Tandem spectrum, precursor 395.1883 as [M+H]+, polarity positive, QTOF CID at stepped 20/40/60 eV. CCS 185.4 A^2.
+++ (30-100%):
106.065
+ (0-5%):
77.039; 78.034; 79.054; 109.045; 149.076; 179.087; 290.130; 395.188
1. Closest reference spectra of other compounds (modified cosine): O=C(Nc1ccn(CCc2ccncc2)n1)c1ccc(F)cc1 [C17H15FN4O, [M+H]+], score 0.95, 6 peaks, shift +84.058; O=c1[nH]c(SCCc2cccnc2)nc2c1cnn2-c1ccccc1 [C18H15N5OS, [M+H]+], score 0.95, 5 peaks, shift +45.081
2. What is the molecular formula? C22H23FN4O2
3. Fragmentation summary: 106.065 C7H8N+
4. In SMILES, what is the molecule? O=C(Nc1ccn(CCc2ccncc2)n1)C1(c2ccc(F)cc2)CCOCC1
